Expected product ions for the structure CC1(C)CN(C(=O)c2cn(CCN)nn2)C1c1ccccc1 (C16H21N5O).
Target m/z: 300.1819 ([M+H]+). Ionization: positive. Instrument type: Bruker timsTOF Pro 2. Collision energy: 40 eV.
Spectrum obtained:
# 30-100%
139.062 [C5H7N4O+]
# 5-30%
168.089 [C6H10N5O+]; 125.047 [C4H5N4O+]; 111.055; 105.070; 145.102 [C11H13+]; 117.070 [C9H9+]; 83.061
# 0-5%
91.056 [C7H7+]; 169.086; 96.019 [C3H2N3O+]
Collision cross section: 173.1
